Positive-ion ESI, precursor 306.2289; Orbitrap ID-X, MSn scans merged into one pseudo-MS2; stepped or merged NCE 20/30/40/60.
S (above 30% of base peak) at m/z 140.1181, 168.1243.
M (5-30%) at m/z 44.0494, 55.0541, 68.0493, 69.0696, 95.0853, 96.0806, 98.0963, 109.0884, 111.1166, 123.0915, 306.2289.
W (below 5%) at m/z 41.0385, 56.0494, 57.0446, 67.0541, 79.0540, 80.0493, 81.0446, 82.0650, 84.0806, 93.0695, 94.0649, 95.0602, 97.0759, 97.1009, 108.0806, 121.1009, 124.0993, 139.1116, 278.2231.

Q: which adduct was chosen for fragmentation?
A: [M+H]+
Q: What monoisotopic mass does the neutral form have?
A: 305.2216
Q: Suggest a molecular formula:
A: C16H27N5O
Q: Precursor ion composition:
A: C16H28N5O+
Q: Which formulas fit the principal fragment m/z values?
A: 168.1243 C7H14N5+; 109.0884 C7H11N+; 98.0963 C6H12N+; 69.0696 C5H9+; 44.0494 C2H6N+
Q: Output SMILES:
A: CC1CCCCC1CC(=O)N1CCCC(Cc2nn[nH]n2)C1
